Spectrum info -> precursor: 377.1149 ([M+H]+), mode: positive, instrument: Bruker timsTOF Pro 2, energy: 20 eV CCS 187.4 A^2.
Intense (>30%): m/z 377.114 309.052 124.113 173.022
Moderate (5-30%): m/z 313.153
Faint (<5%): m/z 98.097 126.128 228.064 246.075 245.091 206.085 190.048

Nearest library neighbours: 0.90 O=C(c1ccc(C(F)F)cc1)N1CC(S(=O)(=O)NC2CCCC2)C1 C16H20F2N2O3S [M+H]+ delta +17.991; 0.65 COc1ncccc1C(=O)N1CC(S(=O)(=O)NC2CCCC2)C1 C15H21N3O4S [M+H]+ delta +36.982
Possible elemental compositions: C16H19F3N2O3S (+2.1 ppm), C21H16N2O5 (+4.5 ppm), C11H20N8O3S2 (-6.3 ppm), C10H19ClF6N4O2 (-6.5 ppm), C16H16F4N2O4 (+8.0 ppm); 142 CHNOPSFCl formulas within 10 ppm
MolecularFormula: C16H19F3N2O3S
Functional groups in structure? amide; sulfonamide; benzene ring; aryl fluoride
Propose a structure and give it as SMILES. O=C(c1cccc(C(F)F)c1F)N1CC(S(=O)(=O)NC2CCCC2)C1
